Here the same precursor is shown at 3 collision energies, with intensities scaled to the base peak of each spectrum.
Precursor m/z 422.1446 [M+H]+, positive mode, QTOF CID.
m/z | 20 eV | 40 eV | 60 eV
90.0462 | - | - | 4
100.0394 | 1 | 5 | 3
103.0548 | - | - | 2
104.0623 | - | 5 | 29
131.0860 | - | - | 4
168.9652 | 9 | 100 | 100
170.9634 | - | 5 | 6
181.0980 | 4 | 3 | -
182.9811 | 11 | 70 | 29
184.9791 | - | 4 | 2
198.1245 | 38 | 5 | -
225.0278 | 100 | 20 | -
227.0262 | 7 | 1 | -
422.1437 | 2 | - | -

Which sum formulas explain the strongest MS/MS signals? 225.0278 C11H14Br+; 198.1245 C9H16N3O2+; 182.9811 C8H8Br+
From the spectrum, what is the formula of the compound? C20H28BrN3O2
Identify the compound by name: N-[2-(4-bromophenyl)-3-methylbutan-2-yl]-3-(3-tert-butyl-1,2,4-oxadiazol-5-yl)propanamide
Resolved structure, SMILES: CC(C)C(C)(NC(=O)CCc1nc(C(C)(C)C)no1)c1ccc(Br)cc1
